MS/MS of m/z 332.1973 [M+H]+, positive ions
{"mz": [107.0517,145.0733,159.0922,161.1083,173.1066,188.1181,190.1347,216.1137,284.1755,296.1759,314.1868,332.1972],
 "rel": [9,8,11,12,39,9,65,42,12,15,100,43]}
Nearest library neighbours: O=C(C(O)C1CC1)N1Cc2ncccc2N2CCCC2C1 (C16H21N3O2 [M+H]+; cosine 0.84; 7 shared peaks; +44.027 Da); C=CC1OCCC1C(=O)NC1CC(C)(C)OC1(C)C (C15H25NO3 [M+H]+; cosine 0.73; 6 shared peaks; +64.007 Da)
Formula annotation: C18H25N3O3
Does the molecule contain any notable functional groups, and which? amide, alcohol, pyridine, pyrrolidine
Structure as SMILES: O=C(CC1(O)CCOCC1)N1Cc2ncccc2N2CCCC2C1
Instrument: Bruker timsTOF Pro 2
Which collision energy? 20/40/60 eV combined
CCS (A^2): 176.2
